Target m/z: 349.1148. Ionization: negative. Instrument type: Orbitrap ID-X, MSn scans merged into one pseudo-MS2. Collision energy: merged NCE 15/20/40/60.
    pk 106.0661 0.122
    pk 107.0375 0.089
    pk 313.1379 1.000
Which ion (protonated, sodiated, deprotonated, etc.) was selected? [M+Cl]-
Candidate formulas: C12H21F3N2O4 (+0.2 ppm), C18H22N2OS (+0.4 ppm), C14H25ClF2O3 (-2.0 ppm); 18 CHNOPSFCl formulas within 5 ppm
Proposed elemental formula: C18H22N2OS
Which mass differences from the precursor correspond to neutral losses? ClH (hydrogen chloride) to 313.1379
Hydrogen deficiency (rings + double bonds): 9
Functional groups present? aniline nitrogen, benzene ring
Give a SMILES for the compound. CCCCOc1ccc(NC(=S)Nc2ccc(C)cc2)cc1
